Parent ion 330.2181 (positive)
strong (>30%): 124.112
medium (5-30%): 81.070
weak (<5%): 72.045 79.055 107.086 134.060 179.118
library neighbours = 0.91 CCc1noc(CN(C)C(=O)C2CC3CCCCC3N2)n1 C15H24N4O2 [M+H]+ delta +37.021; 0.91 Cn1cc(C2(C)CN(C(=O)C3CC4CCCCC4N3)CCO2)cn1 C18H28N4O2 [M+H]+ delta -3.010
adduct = [M+H]+
neutral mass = 329.2103
formula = C19H27N3O2
precursor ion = C19H28N3O2+
fragments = 124.112 C8H14N+; 81.070 C6H9+; 79.055 C6H7+
smiles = Cc1cc(NC(=O)C2CC3CCCCC3N2)ccc1C(=O)N(C)C
name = N-[4-(dimethylcarbamoyl)-3-methylphenyl]-octahydro-1H-indole-2-carboxamide
instrument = Bruker timsTOF Pro 2
collision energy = 40 eV
ccs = 189.4
